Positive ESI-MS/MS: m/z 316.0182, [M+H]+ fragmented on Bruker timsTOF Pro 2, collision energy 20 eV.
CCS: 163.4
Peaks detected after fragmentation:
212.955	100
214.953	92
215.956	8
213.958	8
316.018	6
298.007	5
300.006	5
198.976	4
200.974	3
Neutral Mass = 315.0106
Precursor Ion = C12H15BrNO4+
Fragments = 298.007 C12H13BrNO3+, 212.955 C8H6BrO2+
Neutral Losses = H2O (water) to 298.007
Formula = C12H14BrNO4
Rdbe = 6
Groups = carboxylic acid; amide; methoxy; benzene ring; aryl bromide
Smiles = COc1cc(C(=O)N(C)CCC(=O)O)ccc1Br
